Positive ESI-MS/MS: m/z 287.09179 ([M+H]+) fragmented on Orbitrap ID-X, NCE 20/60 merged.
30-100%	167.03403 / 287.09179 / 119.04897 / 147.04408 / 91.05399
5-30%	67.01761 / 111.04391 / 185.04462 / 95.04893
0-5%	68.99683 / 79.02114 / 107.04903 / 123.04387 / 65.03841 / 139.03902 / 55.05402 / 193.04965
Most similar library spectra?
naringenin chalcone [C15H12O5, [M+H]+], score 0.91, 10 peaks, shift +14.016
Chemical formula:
C16H14O5
Peak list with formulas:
167.03403 C8H7O4+, 147.04408 C9H7O2+, 119.04897 C8H7O+, 111.04391 C6H7O2+, 107.04903 C7H7O+, 95.04893 C6H7O+, 91.05399 C7H7+, 68.99683 C3HO2+
Substructure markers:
91.05399 = benzyl/tropylium
Please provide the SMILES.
COc1cc(O)c2c(c1)OC(c1ccc(O)cc1)CC2=O
What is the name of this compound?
Sakuranetin
